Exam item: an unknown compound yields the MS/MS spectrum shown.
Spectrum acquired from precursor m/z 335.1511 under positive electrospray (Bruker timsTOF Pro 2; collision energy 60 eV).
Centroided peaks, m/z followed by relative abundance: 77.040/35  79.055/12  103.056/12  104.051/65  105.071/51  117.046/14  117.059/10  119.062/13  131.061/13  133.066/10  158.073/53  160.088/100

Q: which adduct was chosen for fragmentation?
[M+H]+
Calculate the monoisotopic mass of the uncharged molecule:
334.1430
Precursor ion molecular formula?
C19H19N4O2+
Peak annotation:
160.088 C9H10N3+, 158.073 C9H8N3+, 105.071 C8H9+, 104.051 C7H6N+, 77.040 C6H5+
m/z 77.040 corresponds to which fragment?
C6H5+
Which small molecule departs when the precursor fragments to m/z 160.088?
C10H9NO2
Identify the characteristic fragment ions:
77.040 = phenyl
Give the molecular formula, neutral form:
C19H18N4O2
How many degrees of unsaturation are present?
13
Predicted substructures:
amide, benzene ring
2D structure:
Cn1cnc(-c2ccc(C(=O)NC3CCOc4ccccc43)cc2)n1
